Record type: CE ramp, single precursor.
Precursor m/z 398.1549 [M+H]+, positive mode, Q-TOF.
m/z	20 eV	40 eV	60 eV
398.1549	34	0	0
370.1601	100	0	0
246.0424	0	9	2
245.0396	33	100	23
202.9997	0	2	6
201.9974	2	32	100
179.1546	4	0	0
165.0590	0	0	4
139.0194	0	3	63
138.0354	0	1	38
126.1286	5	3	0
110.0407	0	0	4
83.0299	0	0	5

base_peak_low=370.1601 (C17H25FN3O3S+); base_peak_high=201.9974 (C7H5FNO3S+)
{"fragments": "370.1601 C17H25FN3O3S+, 201.9974 C7H5FNO3S+, 138.0354 C7H5FNO+", "formula": "C18H24FN3O4S", "smiles": "Fc1cc(S(N)(=O)=O)ccc1C(=O)N1CCNC(=O)C1CC1CCCCC1", "name": "4-[2-(cyclohexylmethyl)-3-oxopiperazine-1-carbonyl]-3-fluorobenzene-1-sulfonamide"}
